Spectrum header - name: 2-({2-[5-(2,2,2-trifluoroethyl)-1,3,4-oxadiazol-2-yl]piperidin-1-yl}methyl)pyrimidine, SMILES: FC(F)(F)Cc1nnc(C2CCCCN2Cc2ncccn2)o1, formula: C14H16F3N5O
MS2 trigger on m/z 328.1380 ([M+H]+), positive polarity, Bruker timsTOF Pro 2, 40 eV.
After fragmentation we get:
Ion m/z      Height       label
176.119      100
148.087      10           C8H10N3+
83.073       6            C5H9N+
147.093      3
96.082       2            C6H10N+
Collision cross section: 169.6
